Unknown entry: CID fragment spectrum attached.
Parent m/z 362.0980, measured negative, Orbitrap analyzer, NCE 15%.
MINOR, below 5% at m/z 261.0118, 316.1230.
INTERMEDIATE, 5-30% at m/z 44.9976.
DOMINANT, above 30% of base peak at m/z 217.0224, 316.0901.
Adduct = [M+HCOO]-
Neutral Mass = 317.0998
Precursor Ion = C17H17FN3O3S-
Formula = C16H16FN3OS
Rdbe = 10
Groups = amide, benzene ring, imidazole, thiazole, aryl fluoride
Smiles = CC(C)(C)NC(=O)c1csc2nc(-c3ccc(F)cc3)cn12
